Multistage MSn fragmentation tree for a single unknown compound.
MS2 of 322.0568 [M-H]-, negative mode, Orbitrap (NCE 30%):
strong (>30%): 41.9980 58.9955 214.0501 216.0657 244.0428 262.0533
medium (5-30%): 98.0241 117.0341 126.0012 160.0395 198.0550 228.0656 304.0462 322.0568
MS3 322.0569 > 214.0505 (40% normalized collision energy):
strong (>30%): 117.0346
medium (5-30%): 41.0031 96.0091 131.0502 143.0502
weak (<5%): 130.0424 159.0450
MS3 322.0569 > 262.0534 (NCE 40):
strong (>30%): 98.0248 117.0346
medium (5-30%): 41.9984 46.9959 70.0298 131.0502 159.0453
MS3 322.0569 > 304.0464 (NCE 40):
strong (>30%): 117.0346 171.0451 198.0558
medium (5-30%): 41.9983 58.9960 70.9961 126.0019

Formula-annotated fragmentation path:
C15H16NO3S2- -(C3H8S2)-> C12H8NO3-
C15H16NO3S2- -(C2H4S)-> C13H12NO3S-
C15H16NO3S2- -(H2O)-> C15H14NO2S2-
FORMULA: C15H17NO3S2
SMILES: O=C(NCC1(O)CSCCSC1)c1cc2ccccc2o1
